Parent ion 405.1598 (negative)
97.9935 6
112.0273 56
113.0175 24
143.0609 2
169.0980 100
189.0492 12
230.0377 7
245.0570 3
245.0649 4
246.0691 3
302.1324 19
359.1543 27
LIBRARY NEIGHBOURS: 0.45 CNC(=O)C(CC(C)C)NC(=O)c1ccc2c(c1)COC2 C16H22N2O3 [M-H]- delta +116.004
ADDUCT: [M+HCOO]-
FORMULA: C18H24N4O2S
PRECURSOR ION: C19H25N4O4S-
SMILES: CNC(=O)CN(CC(C)C)C(=O)c1cccc(-n2ccnc2SC)c1
INSTRUMENT: Bruker timsTOF Pro 2
COLLISION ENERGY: 20/40/60 eV combined
CCS: 200.0
